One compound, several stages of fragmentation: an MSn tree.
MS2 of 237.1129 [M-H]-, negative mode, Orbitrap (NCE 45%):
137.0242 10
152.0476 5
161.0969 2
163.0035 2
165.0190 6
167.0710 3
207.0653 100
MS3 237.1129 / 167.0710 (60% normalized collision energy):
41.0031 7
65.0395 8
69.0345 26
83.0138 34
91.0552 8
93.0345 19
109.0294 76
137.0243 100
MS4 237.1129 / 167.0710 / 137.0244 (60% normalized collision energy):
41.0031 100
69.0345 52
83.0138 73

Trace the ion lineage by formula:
C13H17O4-, minus C4H6O gives C9H11O3-, minus C2H6 gives C7H5O3-
Formula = C13H18O4
Smiles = CCCC(=O)c1c(OC)cc(O)c(CC)c1O
Name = Deoxyphomalone
Reported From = Leptosphaeria etheridgei
